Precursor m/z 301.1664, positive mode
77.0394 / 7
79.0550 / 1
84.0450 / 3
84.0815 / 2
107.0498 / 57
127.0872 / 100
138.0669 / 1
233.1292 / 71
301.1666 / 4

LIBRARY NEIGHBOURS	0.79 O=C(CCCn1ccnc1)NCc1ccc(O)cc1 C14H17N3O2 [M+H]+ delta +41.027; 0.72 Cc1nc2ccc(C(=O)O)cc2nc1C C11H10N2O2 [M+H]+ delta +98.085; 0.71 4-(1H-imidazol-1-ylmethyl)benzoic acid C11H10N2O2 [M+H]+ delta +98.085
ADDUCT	[M+H]+
NEUTRAL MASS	300.1586
CANDIDATE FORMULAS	C9H20N10S (-0.6 ppm), C8H22ClFN8O (+0.7 ppm), C16H20N4O2 (+1.7 ppm), C13H26F2O3S (+6.8 ppm); 26 CHNOPSFCl formulas within 10 ppm
FORMULA	C16H20N4O2
FRAGMENTS	233.1292 C13H17N2O2+, 127.0872 C6H11N2O+, 107.0498 C7H7O+
DIAGNOSTIC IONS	107.0498 = hydroxybenzyl; 77.0394 = phenyl
SMILES	C(=O)(NCCn1ccnc1)N(Cc1ccc(O)cc1)C1CC1
NAME	1-cyclopropyl-1-[(4-hydroxyphenyl)methyl]-3-[2-(1H-imidazol-1-yl)ethyl]urea
INSTRUMENT	Bruker timsTOF Pro 2
COLLISION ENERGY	stepped 20/40/60 eV
CCS	165.0
